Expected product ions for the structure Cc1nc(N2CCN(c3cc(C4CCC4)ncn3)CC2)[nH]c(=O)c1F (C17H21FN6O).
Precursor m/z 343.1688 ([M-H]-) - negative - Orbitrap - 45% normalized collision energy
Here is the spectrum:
Intense (over 30%) | 120.056, 148.087
Moderate (5 to 30%) | 168.057, 194.073, 343.168
Faint (up to 5%) | 315.137
